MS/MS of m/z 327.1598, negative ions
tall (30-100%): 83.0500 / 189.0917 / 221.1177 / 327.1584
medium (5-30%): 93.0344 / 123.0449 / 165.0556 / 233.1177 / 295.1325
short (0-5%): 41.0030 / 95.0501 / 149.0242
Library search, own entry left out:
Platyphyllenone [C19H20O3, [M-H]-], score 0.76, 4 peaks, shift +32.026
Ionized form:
[M-H]-
Give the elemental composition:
C20H24O4
Neutral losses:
CH4O (methanol) to 295.1325
Enter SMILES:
COC(CCc1ccc(O)cc1)CC(=O)CCc1ccc(O)cc1
Instrument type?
Orbitrap ID-X
Collision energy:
merged NCE 20/30/60
